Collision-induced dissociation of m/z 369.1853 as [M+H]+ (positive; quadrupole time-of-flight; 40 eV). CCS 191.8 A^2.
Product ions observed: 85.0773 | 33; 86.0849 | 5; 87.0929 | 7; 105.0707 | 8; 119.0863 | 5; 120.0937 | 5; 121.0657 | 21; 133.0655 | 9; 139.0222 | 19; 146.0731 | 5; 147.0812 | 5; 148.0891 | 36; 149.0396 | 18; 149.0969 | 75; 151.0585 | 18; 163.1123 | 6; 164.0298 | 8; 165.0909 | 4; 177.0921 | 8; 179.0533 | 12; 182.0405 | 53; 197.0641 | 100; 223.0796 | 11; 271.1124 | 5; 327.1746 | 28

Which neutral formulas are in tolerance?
C11H25F5N6S (-0.4 ppm), C20H30Cl2N2 (-1.6 ppm), C18H28N2O4S (+2.8 ppm), C11H23ClF2N10 (+4.5 ppm), C15H32N2O4S2 (-6.3 ppm); 65 CHNOPSFCl formulas within 10 ppm
Neutral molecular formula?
C18H28N2O4S
Major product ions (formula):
197.0641 C10H13O2S+, 182.0405 C9H10O2S+, 149.0969 C10H13O+
Which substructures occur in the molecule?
amide, sulfonamide, benzene ring, piperazine
Proposed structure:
CCOc1ccc(C(C)(C)C)cc1S(=O)(=O)N1CCN(C(C)=O)CC1
